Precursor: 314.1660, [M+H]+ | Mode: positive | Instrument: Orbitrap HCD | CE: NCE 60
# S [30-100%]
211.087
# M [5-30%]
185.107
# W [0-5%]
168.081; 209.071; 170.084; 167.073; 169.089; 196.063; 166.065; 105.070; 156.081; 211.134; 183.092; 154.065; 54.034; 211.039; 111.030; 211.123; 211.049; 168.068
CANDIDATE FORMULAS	C11H28N3O3PS (-0.6 ppm), C18H20FN3O (-1.0 ppm), C13H23N5O2S (+4.7 ppm); 15 CHNOPSFCl formulas within 5 ppm
FORMULA	C18H20FN3O
FRAGMENTS	211.087 C13H11N2O+, 185.107 C12H13N2+
RDBE	10
GROUPS	urea, benzene ring, pyridine
SMILES	Cc1cc(NC(=O)NC2CC(C)(F)C2)ccc1-c1ccncc1
